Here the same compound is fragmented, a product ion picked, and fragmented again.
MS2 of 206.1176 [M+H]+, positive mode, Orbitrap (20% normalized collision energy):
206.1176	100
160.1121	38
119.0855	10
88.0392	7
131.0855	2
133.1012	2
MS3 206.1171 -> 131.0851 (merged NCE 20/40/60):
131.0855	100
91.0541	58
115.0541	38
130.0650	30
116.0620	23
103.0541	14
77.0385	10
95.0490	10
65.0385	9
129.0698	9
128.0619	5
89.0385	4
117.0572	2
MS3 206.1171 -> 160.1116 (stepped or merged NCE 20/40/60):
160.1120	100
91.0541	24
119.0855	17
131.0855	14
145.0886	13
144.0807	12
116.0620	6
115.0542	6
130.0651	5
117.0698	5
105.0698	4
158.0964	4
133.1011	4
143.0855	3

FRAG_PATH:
C12H16NO2+ -(C2H5NO2)-> C10H11+
C12H16NO2+ -(CH2O2)-> C11H14N+
- Which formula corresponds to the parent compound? C12H15NO2
- Deduced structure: Cc1cccc2c1CCN(CC(=O)O)C2
